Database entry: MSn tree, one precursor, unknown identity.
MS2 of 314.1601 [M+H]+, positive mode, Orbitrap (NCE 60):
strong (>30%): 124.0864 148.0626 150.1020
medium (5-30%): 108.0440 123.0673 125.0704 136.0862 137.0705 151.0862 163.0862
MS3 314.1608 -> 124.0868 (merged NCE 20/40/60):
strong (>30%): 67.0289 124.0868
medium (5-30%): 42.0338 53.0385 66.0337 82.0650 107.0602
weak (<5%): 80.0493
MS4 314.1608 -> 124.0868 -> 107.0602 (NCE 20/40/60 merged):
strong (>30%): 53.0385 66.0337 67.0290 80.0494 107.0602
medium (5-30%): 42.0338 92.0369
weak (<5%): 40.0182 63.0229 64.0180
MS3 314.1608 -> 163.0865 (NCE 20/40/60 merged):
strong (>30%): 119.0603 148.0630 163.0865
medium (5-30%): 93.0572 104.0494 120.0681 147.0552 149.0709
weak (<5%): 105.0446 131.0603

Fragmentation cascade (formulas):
C16H20N5O2+ -(C10H10N2O2)-> C6H10N3+ -(H3N)-> C6H7N2+
C16H20N5O2+ -(C7H9N3O)-> C9H11N2O+
formula: C16H19N5O2
smiles: COc1cc(N2CCN(c3nc(C)cc(C)n3)CC2=O)ccn1
